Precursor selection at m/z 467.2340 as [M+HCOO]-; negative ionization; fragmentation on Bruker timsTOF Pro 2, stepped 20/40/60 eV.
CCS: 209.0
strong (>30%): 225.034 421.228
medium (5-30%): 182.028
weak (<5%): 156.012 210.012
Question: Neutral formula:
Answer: C21H34N4O3S
Question: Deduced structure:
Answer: CC(NC(=O)N1CCCN(CC2CCCCC2)CC1)c1cccc(S(N)(=O)=O)c1
